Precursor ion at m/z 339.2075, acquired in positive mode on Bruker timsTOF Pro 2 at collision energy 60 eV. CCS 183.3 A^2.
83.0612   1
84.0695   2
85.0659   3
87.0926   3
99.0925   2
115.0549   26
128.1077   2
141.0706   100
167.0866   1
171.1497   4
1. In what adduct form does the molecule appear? [M+H]+
2. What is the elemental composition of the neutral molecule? C21H26N2O2
3. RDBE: 10
4. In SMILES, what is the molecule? O=C(Cc1ccc2ccccc2c1)N1CCN(CC2CCCO2)CC1
